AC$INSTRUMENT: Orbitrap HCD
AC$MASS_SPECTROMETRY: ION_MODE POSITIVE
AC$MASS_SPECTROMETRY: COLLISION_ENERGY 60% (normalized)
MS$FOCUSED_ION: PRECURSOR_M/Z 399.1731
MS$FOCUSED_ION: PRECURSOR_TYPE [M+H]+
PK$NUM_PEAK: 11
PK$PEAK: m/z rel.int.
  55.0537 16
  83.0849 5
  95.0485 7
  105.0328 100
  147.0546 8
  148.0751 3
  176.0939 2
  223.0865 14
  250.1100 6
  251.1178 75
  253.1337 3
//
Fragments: 251.1178 C16H15N2O+; 250.1100 C16H14N2O+; 223.0865 C14H11N2O+; 105.0328 C7H5O+; 83.0849 C6H11+; 55.0537 C4H7+
Formula: C22H26N2O3S
Rdbe: 11
Smiles: O=C(c1ccccc1)N1CCCc2ccc(NS(=O)(=O)C3CCCCC3)cc21
